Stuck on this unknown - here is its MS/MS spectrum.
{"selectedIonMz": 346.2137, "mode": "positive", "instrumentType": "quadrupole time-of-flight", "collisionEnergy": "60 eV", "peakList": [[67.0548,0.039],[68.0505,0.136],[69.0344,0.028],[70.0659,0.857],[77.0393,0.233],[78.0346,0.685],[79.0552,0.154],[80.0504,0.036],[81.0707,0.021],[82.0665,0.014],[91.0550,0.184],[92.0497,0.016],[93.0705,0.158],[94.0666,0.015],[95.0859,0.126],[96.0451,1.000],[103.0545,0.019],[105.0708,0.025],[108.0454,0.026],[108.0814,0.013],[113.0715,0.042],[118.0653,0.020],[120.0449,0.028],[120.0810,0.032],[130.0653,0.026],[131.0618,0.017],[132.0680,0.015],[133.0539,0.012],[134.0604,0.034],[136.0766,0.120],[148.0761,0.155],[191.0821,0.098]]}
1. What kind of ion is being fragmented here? [M+H]+
2. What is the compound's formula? C19H27N3O3
3. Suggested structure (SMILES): O=C(NCC1CCOC2(CCC2)C1)N1CCC(Oc2ccccn2)C1
